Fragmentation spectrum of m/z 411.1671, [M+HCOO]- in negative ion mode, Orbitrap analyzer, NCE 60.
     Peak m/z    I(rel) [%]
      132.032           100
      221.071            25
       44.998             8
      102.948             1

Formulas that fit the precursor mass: C20H22N4O3 (-0.8 ppm), C12H24ClFN8O2 (-1.6 ppm), C13H27F4N2O3P (-1.8 ppm); 31 CHNOPSFCl formulas within 5 ppm. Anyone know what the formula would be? C20H22N4O3. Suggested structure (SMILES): O=C(NCc1ccccc1)Nc1ccc2onc(CN3CCOCC3)c2c1.
